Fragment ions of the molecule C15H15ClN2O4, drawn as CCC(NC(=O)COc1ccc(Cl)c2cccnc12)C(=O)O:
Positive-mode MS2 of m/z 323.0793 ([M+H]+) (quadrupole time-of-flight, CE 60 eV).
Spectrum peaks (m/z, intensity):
126.034:22[C9H4N+] 127.042:21[C9H5N+] 151.019:14 162.011:86[C9H5ClN+] 179.014:9 192.022:100[C10H7ClNO+]
